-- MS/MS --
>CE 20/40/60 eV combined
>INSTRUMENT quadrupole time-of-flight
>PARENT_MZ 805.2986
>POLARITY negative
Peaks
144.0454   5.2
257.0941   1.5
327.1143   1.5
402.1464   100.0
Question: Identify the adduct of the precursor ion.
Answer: [2M-H]-
Question: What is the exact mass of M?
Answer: 403.1532
Question: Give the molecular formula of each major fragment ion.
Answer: 402.1464 C23H20N3O4-, 144.0454 C9H6NO-
Question: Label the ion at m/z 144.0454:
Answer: C9H6NO-
Question: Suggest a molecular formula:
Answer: C23H21N3O4
Question: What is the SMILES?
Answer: O=C1COCC(CC2CN(C(=O)c3c[nH]c(=O)c4ccccc34)c3ccccc32)N1
